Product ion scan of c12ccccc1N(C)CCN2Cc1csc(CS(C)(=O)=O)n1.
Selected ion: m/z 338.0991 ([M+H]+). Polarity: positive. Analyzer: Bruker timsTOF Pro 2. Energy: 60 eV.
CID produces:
- INTENSE (over 30%): 133.0766 [C8H9N2+]; 147.0925 [C9H11N2+]; 148.1001 [C9H12N2+]
- MODERATE (5 to 30%): 92.0502 [C6H6N+]; 106.0654 [C7H8N+]; 118.0661 [C8H8N+]; 119.0608 [C7H7N2+]; 120.0812 [C8H10N+]; 131.0614 [C8H7N2+]; 132.0686 [C8H8N2+]; 145.0766 [C9H9N2+]; 146.0838 [C9H10N2+]
- FAINT (up to 5%): 70.9956; 77.0389 [C6H5+]; 79.0547 [C6H7+]; 104.0500 [C7H6N+]; 185.1076
